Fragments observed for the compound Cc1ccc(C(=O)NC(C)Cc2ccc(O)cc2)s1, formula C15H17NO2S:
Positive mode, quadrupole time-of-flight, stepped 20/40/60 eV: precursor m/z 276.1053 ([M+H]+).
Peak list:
#,m/z,intensité
1,79.0556,11
2,97.0113,13
3,99.0291,8
4,107.0501,100
5,120.0563,12
6,125.0079,7
7,135.0779,14
8,142.0313,5
Ion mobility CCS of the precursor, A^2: 161.0
